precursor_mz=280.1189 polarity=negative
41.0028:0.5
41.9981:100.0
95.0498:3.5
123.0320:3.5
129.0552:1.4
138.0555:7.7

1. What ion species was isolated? [M-H]-
2. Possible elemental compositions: C12H21F2NO2S (+0.2 ppm), C14H19NO5 (-0.5 ppm), C9H20ClN5O3 (+2.5 ppm), C8H20N5O4P (+3.2 ppm), C7H16F5N5O (-4.7 ppm); 9 CHNOPSFCl formulas within 5 ppm
3. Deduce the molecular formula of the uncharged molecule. C14H19NO5
4. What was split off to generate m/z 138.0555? C7H10O3
5. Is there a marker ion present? 41.9981 = cyanate
6. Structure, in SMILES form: c1(C)cc(C(=O)NCC2(C(=O)O)CCOCC2)c(C)o1
7. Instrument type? Orbitrap ID-X
8. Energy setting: 60% (normalized)
